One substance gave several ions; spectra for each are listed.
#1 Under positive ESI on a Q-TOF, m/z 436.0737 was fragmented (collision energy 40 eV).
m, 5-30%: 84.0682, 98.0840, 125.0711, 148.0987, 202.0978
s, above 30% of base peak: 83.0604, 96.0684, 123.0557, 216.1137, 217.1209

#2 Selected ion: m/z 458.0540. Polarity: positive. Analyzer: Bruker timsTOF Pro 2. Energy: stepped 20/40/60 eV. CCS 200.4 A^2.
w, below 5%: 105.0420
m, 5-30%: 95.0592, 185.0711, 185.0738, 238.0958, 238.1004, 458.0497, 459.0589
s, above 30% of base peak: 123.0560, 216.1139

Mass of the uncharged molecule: 435.0664 from 436.0737 as [M+H]+, 435.0648 from 458.0540 as [M+Na]+.
formula	C19H18ClN3O5S
fragments	from the [M+H]+ precursor, 216.1137 C12H14N3O+, 125.0711 C6H9N2O+, 123.0557 C6H7N2O+, 84.0682 C4H8N2+, 83.0604 C4H7N2+
smiles	c1(Cl)ccc(S(=O)(=O)N(C)c2c(C)n(C)n(-c3ccccc3)c2=O)cc1C(=O)O
